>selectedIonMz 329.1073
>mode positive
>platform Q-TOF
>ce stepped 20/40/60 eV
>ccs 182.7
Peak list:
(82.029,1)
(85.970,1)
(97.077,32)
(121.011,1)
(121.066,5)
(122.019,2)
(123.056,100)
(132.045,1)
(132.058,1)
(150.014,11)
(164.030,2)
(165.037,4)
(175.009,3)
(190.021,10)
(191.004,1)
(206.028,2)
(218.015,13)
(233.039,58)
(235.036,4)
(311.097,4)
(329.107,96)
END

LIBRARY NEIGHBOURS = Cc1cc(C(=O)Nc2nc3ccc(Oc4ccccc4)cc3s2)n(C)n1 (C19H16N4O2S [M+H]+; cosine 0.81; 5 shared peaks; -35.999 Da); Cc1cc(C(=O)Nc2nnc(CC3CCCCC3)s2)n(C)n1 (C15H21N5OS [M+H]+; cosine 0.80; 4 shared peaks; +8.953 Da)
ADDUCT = [M+H]+
CANDIDATE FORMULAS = C16H16N4O2S (+1.9 ppm), C14H18FN2O4P (+3.7 ppm), C13H15ClF2N6 (-4.4 ppm), C23H17Cl (-5.7 ppm), C12H22ClFN2O3S (-7.2 ppm); 72 CHNOPSFCl formulas within 10 ppm
FORMULA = C16H16N4O2S
SMILES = COc1ccc(-c2csc(NC(=O)c3cc(C)nn3C)n2)cc1
